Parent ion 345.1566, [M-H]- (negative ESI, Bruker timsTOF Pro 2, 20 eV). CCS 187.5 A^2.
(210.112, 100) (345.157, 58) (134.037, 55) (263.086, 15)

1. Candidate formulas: C17H22N4O4 (-0.7 ppm), C12H22F4N4O3 (+3.1 ppm), C14H23FN4O5 (-4.0 ppm); 54 CHNOPSFCl formulas within 10 ppm
2. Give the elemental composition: C17H22N4O4
3. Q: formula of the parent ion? C17H21N4O4-
4. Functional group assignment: carboxylic acid, amide, pyridine, piperidine
5. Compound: 3-[1-(3-{3-oxo-2H,3H-[1,2,4]triazolo[4,3-a]pyridin-2-yl}propanoyl)piperidin-3-yl]propanoic acid
6. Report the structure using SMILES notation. O=C(O)CCC1CCCN(C(=O)CCn2nc3ccccn3c2=O)C1
